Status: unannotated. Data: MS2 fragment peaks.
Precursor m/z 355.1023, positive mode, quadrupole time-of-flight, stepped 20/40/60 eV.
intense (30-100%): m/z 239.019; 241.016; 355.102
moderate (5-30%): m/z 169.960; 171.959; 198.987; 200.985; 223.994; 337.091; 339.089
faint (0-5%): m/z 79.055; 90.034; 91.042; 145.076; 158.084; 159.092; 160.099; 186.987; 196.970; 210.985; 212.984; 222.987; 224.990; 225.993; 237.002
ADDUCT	[M+H]+
NEUTRAL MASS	354.0943
PRECURSOR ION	C16H24BrN2O2+
FORMULA	C16H23BrN2O2
NAME	3-[1-(5-bromo-4-methylpyridin-2-yl)pyrrolidin-2-yl]-4-methyloxan-4-ol
SMILES	Cc1cc(N2CCCC2C2COCCC2(C)O)ncc1Br
